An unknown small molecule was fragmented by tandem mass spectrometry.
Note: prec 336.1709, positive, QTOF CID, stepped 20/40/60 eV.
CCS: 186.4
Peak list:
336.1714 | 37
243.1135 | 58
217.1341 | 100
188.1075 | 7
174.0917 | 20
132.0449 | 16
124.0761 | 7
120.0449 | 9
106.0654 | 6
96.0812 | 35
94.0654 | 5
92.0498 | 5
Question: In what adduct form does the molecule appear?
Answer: [M+H]+
Question: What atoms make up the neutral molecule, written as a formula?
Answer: C20H21N3O2
Question: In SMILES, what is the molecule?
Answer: O=C(Nc1ccccc1)C1CCN(Cc2nc3ccccc3o2)CC1
